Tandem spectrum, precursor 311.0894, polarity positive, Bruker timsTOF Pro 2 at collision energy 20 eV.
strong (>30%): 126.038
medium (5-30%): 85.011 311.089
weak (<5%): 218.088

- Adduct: [M+H]+
- Possible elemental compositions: C14H18N2O2S2 (+3.7 ppm), C14H10F4N4 (-6.6 ppm), C6H17ClF2N6O2S (+10.0 ppm); 67 CHNOPSFCl formulas within 10 ppm
- Write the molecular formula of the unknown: C14H18N2O2S2
- Peak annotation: 218.088 C12H14N2S+; 126.038 C6H8NS+
- Annotated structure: CCS(=O)(=O)c1ccccc1NCc1nc(C)sc1C
